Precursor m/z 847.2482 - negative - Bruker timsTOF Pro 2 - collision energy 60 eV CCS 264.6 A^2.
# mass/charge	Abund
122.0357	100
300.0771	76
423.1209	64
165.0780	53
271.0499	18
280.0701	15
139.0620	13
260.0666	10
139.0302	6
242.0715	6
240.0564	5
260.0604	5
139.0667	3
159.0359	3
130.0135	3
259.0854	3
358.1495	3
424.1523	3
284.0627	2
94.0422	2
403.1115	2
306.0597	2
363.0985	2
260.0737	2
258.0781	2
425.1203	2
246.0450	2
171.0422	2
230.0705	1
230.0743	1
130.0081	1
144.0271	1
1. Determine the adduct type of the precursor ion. [2M-H]-
2. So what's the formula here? C18H16F4N6O2
3. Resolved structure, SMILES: O=C(CCc1nnc[nH]1)N1CCC(c2nc(-c3ccc(F)cc3)no2)(C(F)(F)F)C1
